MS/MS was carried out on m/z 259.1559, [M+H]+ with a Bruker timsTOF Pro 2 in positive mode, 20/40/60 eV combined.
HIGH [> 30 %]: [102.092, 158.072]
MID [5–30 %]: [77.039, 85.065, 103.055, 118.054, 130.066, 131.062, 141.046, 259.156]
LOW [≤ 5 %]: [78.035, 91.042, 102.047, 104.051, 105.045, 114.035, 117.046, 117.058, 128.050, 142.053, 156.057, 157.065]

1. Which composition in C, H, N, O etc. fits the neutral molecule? C14H18N4O
2. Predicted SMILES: c1cncc(-c2n[nH]cc2CNCC2CCCO2)c1
